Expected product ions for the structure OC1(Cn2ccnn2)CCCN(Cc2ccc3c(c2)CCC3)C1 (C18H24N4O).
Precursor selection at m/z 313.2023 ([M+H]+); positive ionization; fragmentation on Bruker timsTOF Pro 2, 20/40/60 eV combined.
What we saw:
ProductMz | INTENSITY | Ion
91.055 | 217 | C7H7+
114.092 | 24 | C6H12NO+
115.055 | 66 | C9H7+
116.062 | 117 | C9H8+
129.070 | 56 | C10H9+
131.086 | 1000 | C10H11+
183.124 | 35 | C8H15N4O+
313.202 | 350 | C18H25N4O+
Ion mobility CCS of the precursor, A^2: 173.5
